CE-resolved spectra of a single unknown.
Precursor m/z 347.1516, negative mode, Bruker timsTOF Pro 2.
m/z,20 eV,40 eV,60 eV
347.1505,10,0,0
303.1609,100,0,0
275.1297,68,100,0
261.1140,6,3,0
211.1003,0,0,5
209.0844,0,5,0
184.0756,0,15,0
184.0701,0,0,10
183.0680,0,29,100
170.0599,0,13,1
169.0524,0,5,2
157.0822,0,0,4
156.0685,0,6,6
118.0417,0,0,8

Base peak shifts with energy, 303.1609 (C19H19N4-) first, then 183.0680 (C10H7N4-) at the top of the ramp.
adduct	[M-H]-
fragments	303.1609 C19H19N4-; 275.1297 C17H15N4-; 183.0680 C10H7N4-
formula	C20H20N4O2
smiles	CC(C)c1nc(C=Cc2cnn(Cc3ccccc3)c2)ncc1C(=O)O
